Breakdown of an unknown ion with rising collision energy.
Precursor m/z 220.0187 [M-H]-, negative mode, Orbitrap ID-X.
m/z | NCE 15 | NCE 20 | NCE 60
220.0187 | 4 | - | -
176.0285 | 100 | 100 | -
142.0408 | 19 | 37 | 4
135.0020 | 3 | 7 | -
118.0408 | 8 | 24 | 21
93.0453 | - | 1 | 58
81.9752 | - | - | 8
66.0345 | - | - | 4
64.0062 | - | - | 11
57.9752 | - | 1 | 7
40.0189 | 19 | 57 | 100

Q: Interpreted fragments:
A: 176.0285 C8H6N3S-, 93.0453 C5H5N2-
Q: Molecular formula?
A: C9H7N3O2S
Q: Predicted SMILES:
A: O=C(O)c1csc(Nc2ccccn2)n1
